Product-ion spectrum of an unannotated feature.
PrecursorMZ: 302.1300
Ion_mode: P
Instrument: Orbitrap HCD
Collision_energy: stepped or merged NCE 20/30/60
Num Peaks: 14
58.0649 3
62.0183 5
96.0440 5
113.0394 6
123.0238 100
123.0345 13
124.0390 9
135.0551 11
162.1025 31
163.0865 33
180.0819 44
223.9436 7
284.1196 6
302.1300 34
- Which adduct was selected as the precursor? [M+H]+
- Neutral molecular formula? C16H16FN3O2
- Give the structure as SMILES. O=C(NCCCNC(=O)c1ccccn1)c1ccc(F)cc1
